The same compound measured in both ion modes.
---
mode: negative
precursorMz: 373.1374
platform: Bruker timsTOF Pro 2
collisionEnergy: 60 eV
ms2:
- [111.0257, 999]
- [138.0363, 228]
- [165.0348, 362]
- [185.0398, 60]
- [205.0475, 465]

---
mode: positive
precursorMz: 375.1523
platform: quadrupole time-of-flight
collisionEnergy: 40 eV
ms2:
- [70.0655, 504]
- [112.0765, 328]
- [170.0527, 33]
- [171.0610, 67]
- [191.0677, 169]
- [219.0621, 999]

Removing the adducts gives 374.1447 from 373.1374 as [M-H]-, 374.1450 from 375.1523 as [M+H]+.
formula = C20H20F2N2O3
fragments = from the [M+H]+ precursor, 219.0621 C13H9F2O+; 191.0677 C12H9F2+; 171.0610 C12H8F+; 112.0765 C6H10NO+; 70.0655 C4H8N+
name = (2R)-1-acetyl-N-{[3-fluoro-4-(2-fluorophenoxy)phenyl]methyl}pyrrolidine-2-carboxamide
smiles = c1(Oc2ccccc2F)ccc(CNC(=O)C2CCCN2C(C)=O)cc1F
